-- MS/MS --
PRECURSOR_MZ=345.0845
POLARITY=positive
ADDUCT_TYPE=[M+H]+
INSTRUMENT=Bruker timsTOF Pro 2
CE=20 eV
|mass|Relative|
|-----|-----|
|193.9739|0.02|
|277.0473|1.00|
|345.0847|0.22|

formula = C16H16N4OS2
smiles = s1cccc1-c1nc(C(=O)N2CCCC2Cn2cccn2)cs1
